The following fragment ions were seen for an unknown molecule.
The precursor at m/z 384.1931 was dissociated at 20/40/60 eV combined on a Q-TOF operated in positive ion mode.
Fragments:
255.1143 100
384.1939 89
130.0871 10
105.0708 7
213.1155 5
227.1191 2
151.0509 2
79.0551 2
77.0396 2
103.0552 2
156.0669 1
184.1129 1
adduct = [M+H]+
formula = C21H25N3O4
smiles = C1C2COCC(CN1C(=O)NCc1ccnc(Oc3cccc(C)c3C)c1)O2
